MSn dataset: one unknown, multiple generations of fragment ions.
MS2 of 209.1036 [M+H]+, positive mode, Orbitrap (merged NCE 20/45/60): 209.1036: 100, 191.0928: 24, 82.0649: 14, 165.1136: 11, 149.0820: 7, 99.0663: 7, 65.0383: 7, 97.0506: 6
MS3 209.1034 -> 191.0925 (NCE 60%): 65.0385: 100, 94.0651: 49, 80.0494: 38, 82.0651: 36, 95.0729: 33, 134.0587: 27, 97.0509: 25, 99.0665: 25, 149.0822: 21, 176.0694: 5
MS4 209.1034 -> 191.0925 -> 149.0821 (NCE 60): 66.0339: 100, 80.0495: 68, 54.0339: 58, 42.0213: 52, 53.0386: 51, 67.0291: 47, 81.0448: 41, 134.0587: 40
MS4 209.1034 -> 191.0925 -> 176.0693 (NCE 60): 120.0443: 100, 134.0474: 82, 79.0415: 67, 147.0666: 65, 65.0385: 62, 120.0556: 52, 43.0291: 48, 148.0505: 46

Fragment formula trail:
C9H13N4O2+ -(H2O)-> C9H11N4O+ -(C2H2O)-> C7H9N4+
C9H13N4O2+ -(H2O)-> C9H11N4O+ -(CH3)-> C8H8N4O+
Based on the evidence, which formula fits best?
C9H12N4O2
Which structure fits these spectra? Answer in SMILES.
CC1=C(C(=O)O)C(C)n2ncnc2N1C
